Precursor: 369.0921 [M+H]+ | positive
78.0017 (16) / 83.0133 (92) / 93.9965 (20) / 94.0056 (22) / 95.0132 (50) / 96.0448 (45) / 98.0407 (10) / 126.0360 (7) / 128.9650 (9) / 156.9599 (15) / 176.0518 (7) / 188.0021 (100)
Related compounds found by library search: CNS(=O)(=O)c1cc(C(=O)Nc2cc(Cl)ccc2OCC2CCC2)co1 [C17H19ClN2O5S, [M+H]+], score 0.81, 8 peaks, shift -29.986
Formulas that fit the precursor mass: C16H17FN2O5S (+1.6 ppm), C12H21F4O4PS (+3.8 ppm), C12H17FN2O10 (-5.2 ppm), C15H25ClO4S2 (-9.4 ppm); 153 CHNOPSFCl formulas within 10 ppm
Molecular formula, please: C16H17FN2O5S
Determine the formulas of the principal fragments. 126.0360 C6H5FNO+; 98.0407 C5H5FN+; 95.0132 C5H3O2+; 93.9965 CH4NO2S+; 78.0017 CH4NOS+
Structure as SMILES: c1c(F)ccc(OCC2CC2)c1NC(=O)c1coc(S(=O)(=O)NC)c1
MS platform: Bruker timsTOF Pro 2
Collision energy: 60 eV
Collision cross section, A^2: 187.8
